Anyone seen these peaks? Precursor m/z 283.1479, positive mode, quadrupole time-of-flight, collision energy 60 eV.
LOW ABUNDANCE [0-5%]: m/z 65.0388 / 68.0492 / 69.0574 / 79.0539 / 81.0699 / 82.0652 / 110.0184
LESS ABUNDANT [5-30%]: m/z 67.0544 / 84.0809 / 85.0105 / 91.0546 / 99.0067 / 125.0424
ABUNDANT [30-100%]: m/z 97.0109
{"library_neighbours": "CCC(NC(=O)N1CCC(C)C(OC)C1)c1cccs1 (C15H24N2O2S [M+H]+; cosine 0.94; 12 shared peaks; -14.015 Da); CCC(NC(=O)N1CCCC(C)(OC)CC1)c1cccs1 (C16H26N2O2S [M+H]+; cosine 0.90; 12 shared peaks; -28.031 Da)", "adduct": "[M+H]+", "neutral_mass": "282.1402", "formula": "C14H22N2O2S", "precursor_ion": "C14H23N2O2S+", "groups": "methoxy; urea; thiophene", "smiles": "COC1(CNC(=O)NCC(C)c2ccsc2)CCC1"}
